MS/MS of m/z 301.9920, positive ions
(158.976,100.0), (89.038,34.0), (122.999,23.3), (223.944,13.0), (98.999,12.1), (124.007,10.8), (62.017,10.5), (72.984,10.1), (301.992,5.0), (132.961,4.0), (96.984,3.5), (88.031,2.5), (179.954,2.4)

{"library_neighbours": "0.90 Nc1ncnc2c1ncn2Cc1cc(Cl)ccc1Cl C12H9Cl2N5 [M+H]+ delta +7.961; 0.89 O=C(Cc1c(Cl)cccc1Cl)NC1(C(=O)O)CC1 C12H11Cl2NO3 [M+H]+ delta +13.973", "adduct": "[M+H]+", "candidate_formulas": "C8H12ClNO5S2 (+0.6 ppm), C11H9Cl2N3OS (+1.3 ppm), C13H2F2N3O2P (-1.8 ppm), C8H8N5O2PS2 (-3.3 ppm); 26 CHNOPSFCl formulas within 5 ppm", "formula": "C11H9Cl2N3OS", "smiles": "Cc1n[nH]c(SCc2ccc(Cl)cc2Cl)nc1=O", "instrument": "Orbitrap ID-X, MSn scans merged into one pseudo-MS2", "collision_energy": "NCE 20/30/40/60 merged"}
